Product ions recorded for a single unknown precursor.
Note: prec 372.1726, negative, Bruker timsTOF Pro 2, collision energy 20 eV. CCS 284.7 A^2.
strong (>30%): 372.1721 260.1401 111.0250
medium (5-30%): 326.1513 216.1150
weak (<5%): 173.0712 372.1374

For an [M-H]- ion, the uncharged species has mass 372.1726 + 1.0073 = 373.1799 Da.
Of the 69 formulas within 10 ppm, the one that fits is C20H24FN3O3 (-0.8 ppm, RDBE 10).
The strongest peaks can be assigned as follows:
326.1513 C18H20N3O3-, loss of C2H3F
260.1401 C14H18N3O2-, loss of C6H5FO
111.0250 C6H4FO-, loss of C14H19N3O2
Substructure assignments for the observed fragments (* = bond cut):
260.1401 *C1CCN(C(=O)c2n[nH]c3c2CC(C)OC3C)CC1
111.0250 *Oc1ccccc1F
What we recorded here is rac-1-[(5R,7S)-5,7-dimethyl-1H,4H,5H,7H-pyrano[3,4-c]pyrazole-3-carbonyl]-4-(2-fluorophenoxy)piperidine, with formula C20H24FN3O3 and SMILES CC1Cc2c(C(=O)N3CCC(Oc4ccccc4F)CC3)n[nH]c2C(C)O1.
